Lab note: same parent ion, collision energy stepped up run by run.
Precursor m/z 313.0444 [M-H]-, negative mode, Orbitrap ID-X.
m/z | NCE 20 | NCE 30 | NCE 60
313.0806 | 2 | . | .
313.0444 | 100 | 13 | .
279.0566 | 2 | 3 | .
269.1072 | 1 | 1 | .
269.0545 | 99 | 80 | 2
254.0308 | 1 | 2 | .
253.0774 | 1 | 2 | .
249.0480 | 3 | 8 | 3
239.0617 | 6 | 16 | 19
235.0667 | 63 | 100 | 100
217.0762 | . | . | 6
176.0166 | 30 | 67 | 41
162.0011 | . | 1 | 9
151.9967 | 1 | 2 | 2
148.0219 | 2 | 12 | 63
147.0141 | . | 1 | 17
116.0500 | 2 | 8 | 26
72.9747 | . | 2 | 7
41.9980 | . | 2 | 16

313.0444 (C16H10FN2O2S-) rules the low-energy spectrum, and 235.0667 (C15H8FN2-) rules the high-energy one.
Main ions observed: 269.0545 C15H10FN2S-, 239.0617 C14H8FN2O-, 235.0667 C15H8FN2-, 176.0166 C9H6NOS-, 148.0219 C8H6NS-, 147.0141 C8H5NS-, 116.0500 C8H6N-, 41.9980 CNO-. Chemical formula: C16H11FN2O2S. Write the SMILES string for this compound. O=C1CSC2(C(=O)Nc3ccccc32)N1c1cccc(F)c1. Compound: 3'-(3-fluorophenyl)-1,3-dihydrospiro(2H-indole-3,2'-[1,3]thiazolidine)-2,4'-dione.
